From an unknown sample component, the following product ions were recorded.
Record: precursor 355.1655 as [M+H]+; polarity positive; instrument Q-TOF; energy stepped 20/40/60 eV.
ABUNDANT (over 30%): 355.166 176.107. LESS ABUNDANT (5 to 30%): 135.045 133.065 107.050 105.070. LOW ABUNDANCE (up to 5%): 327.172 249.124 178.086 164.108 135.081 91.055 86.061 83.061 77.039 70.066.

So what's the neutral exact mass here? 354.1580. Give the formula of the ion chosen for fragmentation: C20H23N2O4+. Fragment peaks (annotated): 176.107 C11H14NO+, 164.108 C10H14NO+, 135.045 C8H7O2+, 133.065 C9H9O+, 107.050 C7H7O+, 105.070 C8H9+, 70.066 C4H8N+. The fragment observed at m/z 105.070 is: C8H9+. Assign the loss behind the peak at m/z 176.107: C9H9NO3. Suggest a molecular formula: C20H22N2O4. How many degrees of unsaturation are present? 11. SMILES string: CC(C(=O)NCc1ccc(C(=O)O)cc1)N1CCOc2ccccc2C1.
